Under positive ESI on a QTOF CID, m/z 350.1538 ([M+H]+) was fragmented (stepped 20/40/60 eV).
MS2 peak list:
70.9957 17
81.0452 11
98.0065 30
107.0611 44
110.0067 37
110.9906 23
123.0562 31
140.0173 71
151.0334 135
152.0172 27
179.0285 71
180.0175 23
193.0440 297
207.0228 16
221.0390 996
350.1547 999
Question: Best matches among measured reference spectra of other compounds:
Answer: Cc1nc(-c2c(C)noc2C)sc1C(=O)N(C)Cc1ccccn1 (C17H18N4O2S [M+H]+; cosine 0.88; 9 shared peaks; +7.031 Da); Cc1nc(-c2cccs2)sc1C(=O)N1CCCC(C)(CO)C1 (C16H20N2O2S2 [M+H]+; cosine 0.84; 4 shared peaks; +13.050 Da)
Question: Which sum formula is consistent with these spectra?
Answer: C17H23N3O3S
Question: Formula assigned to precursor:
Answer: C17H24N3O3S+
Question: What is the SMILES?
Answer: CCOCC1CCN(C(=O)c2sc(-c3c(C)noc3C)nc2C)C1
